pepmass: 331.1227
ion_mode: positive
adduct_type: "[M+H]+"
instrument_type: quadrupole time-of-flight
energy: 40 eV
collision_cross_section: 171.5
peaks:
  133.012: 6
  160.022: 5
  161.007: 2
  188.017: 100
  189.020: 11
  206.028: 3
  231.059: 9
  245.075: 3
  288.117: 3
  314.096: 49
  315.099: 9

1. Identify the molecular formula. C16H18N4O2S
2. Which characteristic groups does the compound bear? amide, urea, benzene ring, thiazole
3. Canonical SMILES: NC(=O)N1CCCN(C(=O)c2ncsc2-c2ccccc2)CC1
